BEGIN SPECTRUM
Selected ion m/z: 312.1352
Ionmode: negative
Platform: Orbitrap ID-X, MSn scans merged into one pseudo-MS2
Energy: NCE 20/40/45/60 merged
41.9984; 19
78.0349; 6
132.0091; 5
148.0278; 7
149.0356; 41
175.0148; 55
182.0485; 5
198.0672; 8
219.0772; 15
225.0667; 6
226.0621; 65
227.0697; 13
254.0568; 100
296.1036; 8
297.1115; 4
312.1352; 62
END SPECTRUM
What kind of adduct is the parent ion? [M-H]-. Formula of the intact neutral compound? C17H19N3O3. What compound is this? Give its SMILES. C(=O)(Nc1ccc(NC(=O)c2cccnc2)cc1OC)C(C)C.
